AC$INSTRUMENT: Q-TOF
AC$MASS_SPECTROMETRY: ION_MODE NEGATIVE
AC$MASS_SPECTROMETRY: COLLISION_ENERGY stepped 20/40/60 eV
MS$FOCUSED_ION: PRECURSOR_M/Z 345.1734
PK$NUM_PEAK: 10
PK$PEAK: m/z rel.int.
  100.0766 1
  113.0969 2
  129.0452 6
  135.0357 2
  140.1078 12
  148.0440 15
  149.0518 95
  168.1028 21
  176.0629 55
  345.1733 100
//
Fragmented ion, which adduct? [M-H]-
Write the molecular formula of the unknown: C18H23FN4O2
Predicted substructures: amide; benzene ring; pyrazole; aryl fluoride
Structure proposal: CC(C)(C)C(=O)NCCCC(=O)Nc1cc(F)ccc1-n1cccn1
